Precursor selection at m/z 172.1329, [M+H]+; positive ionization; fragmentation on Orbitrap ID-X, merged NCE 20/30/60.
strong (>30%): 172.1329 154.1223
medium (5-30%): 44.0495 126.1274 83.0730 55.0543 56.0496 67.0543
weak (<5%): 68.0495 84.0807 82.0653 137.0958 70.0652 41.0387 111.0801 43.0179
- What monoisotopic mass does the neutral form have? 171.1259
- Formula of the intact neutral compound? C9H17NO2
- Structure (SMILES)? CC(C)(C(=O)O)C1CCCNC1
